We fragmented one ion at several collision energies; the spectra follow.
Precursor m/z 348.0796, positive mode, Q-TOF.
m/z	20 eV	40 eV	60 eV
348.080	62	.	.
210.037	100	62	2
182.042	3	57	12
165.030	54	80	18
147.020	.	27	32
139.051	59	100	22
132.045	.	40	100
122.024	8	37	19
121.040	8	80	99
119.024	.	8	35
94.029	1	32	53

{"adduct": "[M+H]+", "fragments": "210.037 C10H6F2NO2+; 182.042 C9H6F2NO+; 119.024 C6H3N2O+", "formula": "C16H11F2N3O4", "smiles": "O=C(Nc1cc(-c2ccc(OC(F)F)cc2)no1)c1cc[nH]c(=O)c1"}
